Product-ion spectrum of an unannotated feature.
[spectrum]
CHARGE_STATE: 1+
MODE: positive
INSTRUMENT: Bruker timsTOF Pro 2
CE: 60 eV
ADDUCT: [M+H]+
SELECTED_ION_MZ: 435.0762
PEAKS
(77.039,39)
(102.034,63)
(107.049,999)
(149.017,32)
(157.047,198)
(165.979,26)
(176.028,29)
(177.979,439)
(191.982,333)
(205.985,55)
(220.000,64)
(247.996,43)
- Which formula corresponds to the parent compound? C19H16F2N4O2S2
- Structure, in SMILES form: c1(SCC(=O)N(C)Cc2ccc(OC(F)F)cc2)nnc2sc3ccccc3n12
